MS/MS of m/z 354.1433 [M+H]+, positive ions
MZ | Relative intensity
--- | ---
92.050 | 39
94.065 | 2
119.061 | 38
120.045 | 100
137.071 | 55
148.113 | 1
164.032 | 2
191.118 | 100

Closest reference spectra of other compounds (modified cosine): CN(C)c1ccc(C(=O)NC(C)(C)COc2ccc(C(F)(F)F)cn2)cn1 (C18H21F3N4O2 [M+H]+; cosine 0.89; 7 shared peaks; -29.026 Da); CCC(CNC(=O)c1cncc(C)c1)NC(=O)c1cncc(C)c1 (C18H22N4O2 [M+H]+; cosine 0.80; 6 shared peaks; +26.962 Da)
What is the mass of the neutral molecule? 353.1351
State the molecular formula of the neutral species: C17H18F3N3O2
Unsaturation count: 9
Compound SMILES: Cc1ncccc1C(=O)NC(C)(C)COc1ccc(C(F)(F)F)cn1
Instrument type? Bruker timsTOF Pro 2
Which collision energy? 40 eV
Collision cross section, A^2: 180.9
